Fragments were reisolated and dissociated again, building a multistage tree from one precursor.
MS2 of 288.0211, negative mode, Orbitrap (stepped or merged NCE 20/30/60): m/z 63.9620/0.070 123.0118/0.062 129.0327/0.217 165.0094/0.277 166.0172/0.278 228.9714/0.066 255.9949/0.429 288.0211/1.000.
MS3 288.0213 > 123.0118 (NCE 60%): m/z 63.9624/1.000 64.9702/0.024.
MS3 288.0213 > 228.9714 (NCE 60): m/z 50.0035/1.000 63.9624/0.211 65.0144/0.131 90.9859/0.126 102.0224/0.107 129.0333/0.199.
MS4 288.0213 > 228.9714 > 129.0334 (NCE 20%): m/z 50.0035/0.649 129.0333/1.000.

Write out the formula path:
C10H11ClN3O3S- -(C7H4ClN3)-> C3H7O3S-
ADDUCT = [M-H]-
FORMULA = C10H12ClN3O3S
SMILES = COCCS(=O)(=O)Nc1ccc2[nH]ncc2c1Cl
